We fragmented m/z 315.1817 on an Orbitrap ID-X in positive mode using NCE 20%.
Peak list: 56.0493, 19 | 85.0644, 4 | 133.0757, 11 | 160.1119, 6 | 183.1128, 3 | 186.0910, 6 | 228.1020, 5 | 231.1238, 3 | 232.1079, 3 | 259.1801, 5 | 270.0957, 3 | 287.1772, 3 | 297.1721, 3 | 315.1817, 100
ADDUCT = [M+H]+
PRECURSOR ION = C17H23N4O2+
FORMULA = C17H22N4O2
SMILES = Cc1nc2ccccc2n1C1CN(C(=O)NCC2CCCO2)C1
